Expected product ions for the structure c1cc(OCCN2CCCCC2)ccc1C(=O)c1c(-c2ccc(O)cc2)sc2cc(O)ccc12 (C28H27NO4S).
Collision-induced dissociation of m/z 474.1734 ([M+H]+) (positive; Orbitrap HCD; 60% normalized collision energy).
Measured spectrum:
large, above 30% of base peak: 84.081 [C5H10N+], 112.112 [C7H14N+]
medium, 5-30%: 69.070 [C5H9+], 85.089 [C5H11N+], 56.050 [C3H6N+], 55.054 [C4H7+], 44.050 [C2H6N+], 70.065 [C4H8N+]
